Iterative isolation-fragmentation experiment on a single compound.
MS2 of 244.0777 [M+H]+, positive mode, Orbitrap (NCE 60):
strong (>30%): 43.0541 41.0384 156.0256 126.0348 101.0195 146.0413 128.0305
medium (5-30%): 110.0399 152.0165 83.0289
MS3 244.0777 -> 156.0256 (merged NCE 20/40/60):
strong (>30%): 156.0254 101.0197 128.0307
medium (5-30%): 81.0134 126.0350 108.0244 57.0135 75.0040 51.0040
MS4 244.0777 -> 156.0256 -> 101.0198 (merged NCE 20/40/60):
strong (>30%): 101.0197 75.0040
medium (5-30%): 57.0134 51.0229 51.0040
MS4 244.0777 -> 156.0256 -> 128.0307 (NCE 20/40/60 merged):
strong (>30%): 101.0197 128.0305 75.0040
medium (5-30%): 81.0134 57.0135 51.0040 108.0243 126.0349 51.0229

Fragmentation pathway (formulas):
C11H12F2NO3+ -(C4H8O2)-> C7H4F2NO+ -(C2HNO)-> C5H3F2+
C11H12F2NO3+ -(C4H8O2)-> C7H4F2NO+ -(CO)-> C6H4F2N+
Neutral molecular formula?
C11H11F2NO3
Can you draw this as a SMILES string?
CC(C)C(=O)Nc1cc(C(=O)O)c(F)cc1F
